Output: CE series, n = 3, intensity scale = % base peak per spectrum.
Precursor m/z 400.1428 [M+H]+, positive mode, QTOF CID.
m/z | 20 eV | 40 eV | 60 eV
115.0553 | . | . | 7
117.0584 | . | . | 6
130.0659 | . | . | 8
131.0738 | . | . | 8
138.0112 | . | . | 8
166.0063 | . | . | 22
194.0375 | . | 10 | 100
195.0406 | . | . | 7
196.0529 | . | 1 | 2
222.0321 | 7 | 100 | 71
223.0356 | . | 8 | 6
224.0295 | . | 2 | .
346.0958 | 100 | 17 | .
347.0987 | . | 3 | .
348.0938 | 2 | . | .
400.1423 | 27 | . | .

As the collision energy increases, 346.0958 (C17H17ClN3O3+) gives way to 194.0375 (C10H9ClNO+) as the dominant ion.
{"fragments": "346.0958 C17H17ClN3O3+, 222.0321 C11H9ClNO2+, 194.0375 C10H9ClNO+, 166.0063 C8H5ClNO+", "formula": "C21H22ClN3O3", "name": "2-chloro-N-{[2-(cyclopropylmethoxy)pyridin-4-yl]methyl}-5-(2-oxopyrrolidin-1-yl)benzamide", "smiles": "O=C(NCc1ccnc(OCC2CC2)c1)c1cc(N2CCCC2=O)ccc1Cl"}
